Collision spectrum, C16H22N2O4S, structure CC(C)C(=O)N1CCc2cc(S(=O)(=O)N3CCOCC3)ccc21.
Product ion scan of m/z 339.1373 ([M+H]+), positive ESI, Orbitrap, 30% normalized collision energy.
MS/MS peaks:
m/z 86.060, 7 = C4H8NO+; 118.065, 8 = C8H8N+; 119.073, 13 = C8H9N+; 134.060, 58; 150.055, 10; 182.027, 16 = C8H8NO2S+; 188.107, 100 = C12H14NO+; 204.102, 9; 216.113, 10; 252.069, 75 = C12H14NO3S+; 288.092, 10 = C15H16N2O2S+.
